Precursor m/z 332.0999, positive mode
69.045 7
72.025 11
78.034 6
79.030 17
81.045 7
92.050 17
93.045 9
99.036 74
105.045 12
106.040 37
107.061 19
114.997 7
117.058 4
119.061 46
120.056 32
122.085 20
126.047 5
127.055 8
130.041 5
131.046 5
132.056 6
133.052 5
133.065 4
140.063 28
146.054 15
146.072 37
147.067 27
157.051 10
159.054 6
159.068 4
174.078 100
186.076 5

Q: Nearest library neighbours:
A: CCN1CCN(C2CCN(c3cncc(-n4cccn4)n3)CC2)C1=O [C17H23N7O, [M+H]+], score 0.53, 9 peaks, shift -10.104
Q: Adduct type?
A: [M+H]+
Q: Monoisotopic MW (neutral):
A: 331.0915
Q: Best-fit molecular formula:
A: C12H15F2N5O2S
Q: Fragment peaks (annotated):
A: 146.054 C5H6F2N3+, 119.061 C7H7N2+, 107.061 C6H7N2+, 106.040 C5H4N3+, 105.045 C6H5N2+, 99.036 C4H4FN2+, 92.050 C6H6N+, 79.030 C4H3N2+
Q: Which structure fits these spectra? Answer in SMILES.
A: C1(n2cc(S(=O)(=O)Nc3cn(C)nc3C(F)F)cn2)CCC1
Q: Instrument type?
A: Bruker timsTOF Pro 2
Q: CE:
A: 60 eV
Q: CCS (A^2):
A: 170.9
